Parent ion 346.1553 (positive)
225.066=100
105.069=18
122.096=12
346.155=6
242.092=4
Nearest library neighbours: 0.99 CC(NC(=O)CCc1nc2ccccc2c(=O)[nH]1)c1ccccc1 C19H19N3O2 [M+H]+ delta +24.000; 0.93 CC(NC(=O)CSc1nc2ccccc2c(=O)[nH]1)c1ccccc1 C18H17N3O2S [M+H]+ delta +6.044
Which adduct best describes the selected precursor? [M+H]+
Identify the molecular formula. C21H19N3O2
Product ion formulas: 225.066 C13H9N2O2+, 122.096 C8H12N+, 105.069 C8H9+
Suggested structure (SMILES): C(=O)(Nc1ccccc1C(=O)NC(C)c1ccccc1)c1cccnc1
Which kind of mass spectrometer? Orbitrap ID-X
Energy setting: NCE 15
